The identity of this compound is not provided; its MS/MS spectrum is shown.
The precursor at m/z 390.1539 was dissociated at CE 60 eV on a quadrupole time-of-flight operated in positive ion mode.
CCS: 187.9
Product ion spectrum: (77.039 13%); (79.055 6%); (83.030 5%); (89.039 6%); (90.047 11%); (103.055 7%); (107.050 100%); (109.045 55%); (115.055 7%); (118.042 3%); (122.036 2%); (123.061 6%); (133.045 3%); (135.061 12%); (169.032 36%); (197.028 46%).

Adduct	[M+H]+
Formula	C21H24FNO3S
Groups	amide; benzene ring; pyrrolidine; aryl fluoride
Smiles	Cc1ccc(S(C)(=O)=O)cc1C(=O)N1CCCC1(C)Cc1ccccc1F
